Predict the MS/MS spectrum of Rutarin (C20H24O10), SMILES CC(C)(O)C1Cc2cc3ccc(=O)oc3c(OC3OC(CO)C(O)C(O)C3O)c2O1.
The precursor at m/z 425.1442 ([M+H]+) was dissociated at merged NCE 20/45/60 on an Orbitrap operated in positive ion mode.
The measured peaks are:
# large [over 30%]
263.092 [C14H15O5+]; 191.034 [C10H7O4+]
# medium [5 to 30%]
245.081 [C14H13O4+]; 163.039 [C9H7O3+]
# small [up to 5%]
192.042 [C10H8O4+]; 171.081
